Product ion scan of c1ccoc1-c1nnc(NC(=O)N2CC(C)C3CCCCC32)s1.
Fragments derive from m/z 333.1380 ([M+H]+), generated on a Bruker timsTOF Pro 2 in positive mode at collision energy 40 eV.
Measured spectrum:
(194.0025, 100%) <C7H4N3O2S+>
(166.1232, 42%) <C10H16NO+>
(81.0705, 26%) <C6H9+>
(109.0652, 26%) <C7H9O+>
(123.1175, 13%) <C9H15+>
(166.0076, 11%) <C6H4N3OS+>
(109.1021, 9%) <C8H13+>
(138.1283, 8%) <C9H16N+>
(140.1442, 7%) <C9H18N+>
(79.0545, 4%) <C6H7+>
(121.1017, 3%) <C9H13+>
(148.1125, 3%) <C10H14N+>
(98.0606, 3%)
(98.0068, 2%)
(93.0700, 2%) <C7H9+>
Collision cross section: 180.1
